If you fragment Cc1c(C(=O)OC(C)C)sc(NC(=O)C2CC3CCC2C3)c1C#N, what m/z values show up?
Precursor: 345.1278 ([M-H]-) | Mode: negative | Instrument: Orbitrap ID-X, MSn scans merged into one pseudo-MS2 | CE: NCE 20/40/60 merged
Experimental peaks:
dominant, above 30% of base peak: 259.0909 [C14H15N2OS-], 136.0100 [C6H4N2S-], 345.1278 [C18H21N2O3S-]. intermediate, 5-30%: 65.0144, 135.0023 [C6H3N2S-], 57.9756, 229.0438 [C12H9N2OS-]. minor, below 5%: 137.0178 [C6H5N2S-], 303.0805 [C15H15N2O3S-], 162.9971 [C7H3N2OS-].
